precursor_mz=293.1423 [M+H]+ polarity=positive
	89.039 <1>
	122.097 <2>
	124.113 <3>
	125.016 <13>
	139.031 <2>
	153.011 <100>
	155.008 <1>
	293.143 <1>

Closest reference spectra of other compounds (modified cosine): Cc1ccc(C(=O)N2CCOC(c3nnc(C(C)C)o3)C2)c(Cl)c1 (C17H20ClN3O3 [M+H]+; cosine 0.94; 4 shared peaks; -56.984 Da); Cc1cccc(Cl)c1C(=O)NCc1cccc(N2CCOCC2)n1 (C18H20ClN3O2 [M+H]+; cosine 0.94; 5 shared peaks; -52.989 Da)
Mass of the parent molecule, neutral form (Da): 292.1342
Elemental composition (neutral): C16H21ClN2O
Major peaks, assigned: 153.011 C8H6ClO+; 125.016 C7H6Cl+
Detected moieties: amide; tertiary amine; benzene ring; pyrrolidine; aryl chloride
Structure, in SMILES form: Cc1ccc(C(=O)NCC2CCN(C3CC3)C2)c(Cl)c1
Instrument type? Bruker timsTOF Pro 2
Energy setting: 40 eV
Collision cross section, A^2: 167.5
